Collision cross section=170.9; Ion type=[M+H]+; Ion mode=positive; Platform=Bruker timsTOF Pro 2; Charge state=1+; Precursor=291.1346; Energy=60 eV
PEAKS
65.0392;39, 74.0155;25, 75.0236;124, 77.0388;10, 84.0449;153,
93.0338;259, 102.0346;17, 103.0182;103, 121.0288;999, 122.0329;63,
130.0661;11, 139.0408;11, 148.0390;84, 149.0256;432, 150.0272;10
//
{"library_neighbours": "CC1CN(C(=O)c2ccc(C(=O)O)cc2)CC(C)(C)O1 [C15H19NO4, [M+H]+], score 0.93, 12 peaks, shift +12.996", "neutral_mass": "290.1267", "formula": "C15H18N2O4", "smiles": "CC(C)N1CCC(NC(=O)c2cccc(C(=O)O)c2)C1=O"}
